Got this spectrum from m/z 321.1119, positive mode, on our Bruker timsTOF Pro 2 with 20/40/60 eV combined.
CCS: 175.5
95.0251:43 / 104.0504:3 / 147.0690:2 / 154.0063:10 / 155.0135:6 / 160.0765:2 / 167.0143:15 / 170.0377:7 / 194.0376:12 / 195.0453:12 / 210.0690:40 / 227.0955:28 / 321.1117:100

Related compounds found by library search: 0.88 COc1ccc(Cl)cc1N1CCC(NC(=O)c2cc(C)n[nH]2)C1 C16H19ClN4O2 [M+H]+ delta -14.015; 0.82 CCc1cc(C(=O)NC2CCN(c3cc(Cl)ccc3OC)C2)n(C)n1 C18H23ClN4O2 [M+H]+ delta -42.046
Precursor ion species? [M+H]+
Which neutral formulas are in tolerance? C15H17ClN4O2 (+1.9 ppm), C17H17FO5 (-4.3 ppm), C13H13F5N4 (-4.4 ppm), C14H18F2O6 (-7.9 ppm); 69 CHNOPSFCl formulas within 10 ppm
Formula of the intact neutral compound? C15H17ClN4O2
In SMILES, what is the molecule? COc1ccc(Cl)cc1N1CCC(NC(=O)c2cn[nH]c2)C1
